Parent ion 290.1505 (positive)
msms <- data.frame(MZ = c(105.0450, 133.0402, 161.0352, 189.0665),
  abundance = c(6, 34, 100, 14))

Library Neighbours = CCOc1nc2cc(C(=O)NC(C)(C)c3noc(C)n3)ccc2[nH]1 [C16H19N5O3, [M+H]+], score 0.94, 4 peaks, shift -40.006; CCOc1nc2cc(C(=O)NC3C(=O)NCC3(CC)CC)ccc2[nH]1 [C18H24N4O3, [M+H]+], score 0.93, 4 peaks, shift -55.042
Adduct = [M+H]+
Candidate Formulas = C10H22F3N3OS (-1.2 ppm), C15H19N3O3 (+2.0 ppm), C10H19F4N3O2 (+6.5 ppm), C13H16FN7 (-6.6 ppm), C15H19F4N (-7.4 ppm); 19 CHNOPSFCl formulas within 10 ppm
Formula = C15H19N3O3
Fragments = 189.0665 C10H9N2O2+; 161.0352 C8H5N2O2+; 133.0402 C7H5N2O+; 105.0450 C6H5N2+
Smiles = C1(CNC(=O)c2ccc3nc(OCC)[nH]c3c2)CCCO1
Instrument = Bruker timsTOF Pro 2
Collision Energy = 40 eV
Ccs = 170.6
